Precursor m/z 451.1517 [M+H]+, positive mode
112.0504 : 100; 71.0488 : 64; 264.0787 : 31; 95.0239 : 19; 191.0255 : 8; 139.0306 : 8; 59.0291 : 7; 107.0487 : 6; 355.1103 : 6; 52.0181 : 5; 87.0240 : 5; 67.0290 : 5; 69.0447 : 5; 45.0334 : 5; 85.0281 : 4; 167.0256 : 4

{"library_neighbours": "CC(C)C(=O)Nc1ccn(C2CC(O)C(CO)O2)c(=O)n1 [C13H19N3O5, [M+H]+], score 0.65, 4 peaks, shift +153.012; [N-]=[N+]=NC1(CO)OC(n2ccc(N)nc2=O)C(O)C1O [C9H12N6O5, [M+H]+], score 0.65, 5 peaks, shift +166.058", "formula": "C23H27ClO7", "diagnostic_ions": "107.0487 = hydroxybenzyl", "class": "Organooxygen compounds / Carbohydrates and carbohydrate conjugates", "groups": "alcohol; benzene ring; aryl chloride", "name": "Empagliflozin", "smiles": "OCC1OC(c2ccc(Cl)c(Cc3ccc(OC4CCOC4)cc3)c2)C(O)C(O)C1O", "instrument": "Orbitrap ID-X, MSn scans merged into one pseudo-MS2", "collision_energy": "NCE 15/20/40/60 merged"}
